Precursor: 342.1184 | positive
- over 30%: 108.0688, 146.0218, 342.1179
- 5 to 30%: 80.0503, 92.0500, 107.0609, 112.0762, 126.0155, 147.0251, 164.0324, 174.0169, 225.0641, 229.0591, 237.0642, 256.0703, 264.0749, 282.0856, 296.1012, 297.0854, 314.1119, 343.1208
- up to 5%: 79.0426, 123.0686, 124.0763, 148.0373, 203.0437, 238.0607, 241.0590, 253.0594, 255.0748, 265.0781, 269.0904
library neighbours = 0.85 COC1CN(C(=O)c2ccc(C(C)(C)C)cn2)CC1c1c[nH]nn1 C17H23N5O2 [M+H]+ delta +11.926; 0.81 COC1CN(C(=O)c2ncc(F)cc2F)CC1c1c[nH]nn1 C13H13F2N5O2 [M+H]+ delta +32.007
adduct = [M+H]+
candidate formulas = C11H16ClN9O2 (-1.2 ppm), C14H17F2N5OS (-3.1 ppm), C14H14F3N5O2 (+3.4 ppm), C13H22ClF2N3OS (-8.5 ppm); 65 CHNOPSFCl formulas within 10 ppm
formula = C14H14F3N5O2
precursor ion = C14H15F3N5O2+
groups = amide; methoxy; pyridine; pyrrolidine; trifluoromethyl
smiles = COC1CN(C(=O)c2ccc(C(F)(F)F)cn2)CC1c1c[nH]nn1
instrument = Bruker timsTOF Pro 2
collision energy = 20/40/60 eV combined
ccs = 172.0
